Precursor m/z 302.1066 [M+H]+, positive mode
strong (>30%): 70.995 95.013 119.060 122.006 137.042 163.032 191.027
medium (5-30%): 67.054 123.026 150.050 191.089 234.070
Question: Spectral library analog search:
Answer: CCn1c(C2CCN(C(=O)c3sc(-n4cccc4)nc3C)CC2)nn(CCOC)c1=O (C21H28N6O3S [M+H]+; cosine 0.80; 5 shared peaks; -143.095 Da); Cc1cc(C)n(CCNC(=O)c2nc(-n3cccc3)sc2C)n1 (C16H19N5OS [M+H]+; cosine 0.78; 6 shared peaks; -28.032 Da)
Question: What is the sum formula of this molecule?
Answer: C14H15N5OS
Question: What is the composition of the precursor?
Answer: C14H16N5OS+
Question: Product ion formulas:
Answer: 234.070 C11H12N3OS+, 191.027 C9H7N2OS+, 163.032 C8H7N2S+
Question: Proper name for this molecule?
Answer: 4-methyl-N-[2-(1H-pyrazol-1-yl)ethyl]-2-(1H-pyrrol-1-yl)-1,3-thiazole-5-carboxamide
Question: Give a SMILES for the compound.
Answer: Cc1nc(-n2cccc2)sc1C(=O)NCCn1cccn1
Question: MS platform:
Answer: Orbitrap ID-X
Question: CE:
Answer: 60% (normalized)
